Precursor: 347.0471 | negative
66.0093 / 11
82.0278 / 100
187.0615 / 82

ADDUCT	[M-H]-
CANDIDATE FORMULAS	C16H14Cl2N4O (-0.3 ppm), C9H7F3N8O4 (+0.4 ppm), C10H15ClF2N2O7 (+2.3 ppm), C19H12ClF3O (+4.3 ppm); 67 CHNOPSFCl formulas within 5 ppm
FORMULA	C16H14Cl2N4O
FRAGMENTS	66.0093 C2N3-
SMILES	Clc1cccc(Cl)c1COc1cccc(CNc2ncn[nH]2)c1
INSTRUMENT	Orbitrap ID-X
COLLISION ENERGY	NCE 60
